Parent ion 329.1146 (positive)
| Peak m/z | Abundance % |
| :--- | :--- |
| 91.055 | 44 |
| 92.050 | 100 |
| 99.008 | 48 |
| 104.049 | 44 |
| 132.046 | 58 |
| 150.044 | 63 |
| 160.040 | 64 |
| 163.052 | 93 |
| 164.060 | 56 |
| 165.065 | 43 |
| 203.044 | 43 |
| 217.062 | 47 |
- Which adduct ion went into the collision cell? [M+H]+
- Formulas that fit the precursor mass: C17H16N2O5 (+4.3 ppm), C9H19Cl2FN8 (-6.3 ppm), C13H20F3O4P (+6.7 ppm), C22H16O3 (-8.0 ppm); 65 CHNOPSFCl formulas within 10 ppm
- Suggest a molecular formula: C17H16N2O5
- functional_groups: carboxylic acid, amide, benzene ring
- Any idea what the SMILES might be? OC(=O)C1C2C=CC(C2)C1C(=O)Nc1ccc2c(c1)oc(=O)n2C
- Instrument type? Bruker timsTOF Pro 2
- Collision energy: 60 eV
- CCS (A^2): 178.8
